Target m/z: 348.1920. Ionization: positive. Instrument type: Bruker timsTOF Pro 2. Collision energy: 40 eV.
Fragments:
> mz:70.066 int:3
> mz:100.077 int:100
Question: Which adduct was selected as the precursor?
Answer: [M+H]+
Question: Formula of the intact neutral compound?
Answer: C18H25N3O4
Question: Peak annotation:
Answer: 100.077 C5H10NO+
Question: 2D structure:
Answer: C1CN(CC(=O)N2CCN(C(=O)Cc3ccccc3O)CC2)CCO1
Question: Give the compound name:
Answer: 2-(2-hydroxyphenyl)-1-{4-[2-(morpholin-4-yl)acetyl]piperazin-1-yl}ethan-1-one
